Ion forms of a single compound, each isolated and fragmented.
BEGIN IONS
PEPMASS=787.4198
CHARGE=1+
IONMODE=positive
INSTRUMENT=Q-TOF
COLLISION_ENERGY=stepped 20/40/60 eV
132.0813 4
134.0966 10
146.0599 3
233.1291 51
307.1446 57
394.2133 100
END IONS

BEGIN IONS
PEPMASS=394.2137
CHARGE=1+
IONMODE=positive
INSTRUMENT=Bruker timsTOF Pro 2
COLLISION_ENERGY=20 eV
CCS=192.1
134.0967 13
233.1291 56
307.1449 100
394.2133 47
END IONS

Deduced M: 393.2063 from 787.4198 as [2M+H]+, 393.2064 from 394.2137 as [M+H]+.
Q: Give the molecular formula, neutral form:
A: C23H27N3O3
Q: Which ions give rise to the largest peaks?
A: from the [M+H]+ precursor, 307.1449 C19H19N2O2+, 233.1291 C13H17N2O2+, 134.0967 C9H12N+
Q: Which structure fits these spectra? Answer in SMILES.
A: Cc1ccc(C(=O)N2CCOCC2)cc1NCC(=O)N1CCCc2ccccc21
